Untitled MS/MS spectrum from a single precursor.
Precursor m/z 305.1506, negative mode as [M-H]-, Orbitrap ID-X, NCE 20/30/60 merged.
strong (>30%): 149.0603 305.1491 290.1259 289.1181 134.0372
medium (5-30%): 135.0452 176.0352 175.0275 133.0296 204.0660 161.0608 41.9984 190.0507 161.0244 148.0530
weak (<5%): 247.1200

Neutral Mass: 306.1580
Precursor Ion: C16H21N2O4-
Fragments: 290.1259 C15H18N2O4-; 289.1181 C15H17N2O4-; 176.0352 C9H6NO3-; 175.0275 C9H5NO3-; 149.0603 C9H9O2-; 135.0452 C8H7O2-; 134.0372 C8H6O2-; 133.0296 C8H5O2-
Neutral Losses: CH3 (a methyl radical) to 290.1259
Diagnostic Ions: 41.9984 = cyanate
Formula: C16H22N2O4
Rdbe: 7
Class: Phenylpropanoids and polyketides > Cinnamic acids and derivatives > Hydroxycinnamic acids and derivatives
Groups: amide; phenol; methoxy; benzene ring
Smiles: COc1cc(C=CC(=O)NCCCCNC(C)=O)ccc1O
Name: (E)-N-(4-acetamidobutyl)-3-(4-hydroxy-3-methoxyphenyl)prop-2-enamide
